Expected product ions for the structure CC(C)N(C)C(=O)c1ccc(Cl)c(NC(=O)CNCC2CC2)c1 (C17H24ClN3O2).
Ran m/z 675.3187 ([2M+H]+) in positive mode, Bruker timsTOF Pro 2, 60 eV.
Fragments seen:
84.0809:25 <C5H10N+>,154.0060:5 <C7H5ClNO+>,175.0506:12 <C9H7N2O2+>,185.0480:14 <C8H10ClN2O+>,211.0274:17 <C9H8ClN2O2+>,227.0952:100 <C11H16ClN2O+>,242.0682:3 <C10H13ClN3O2+>,284.1167:32 <C13H19ClN3O2+>.
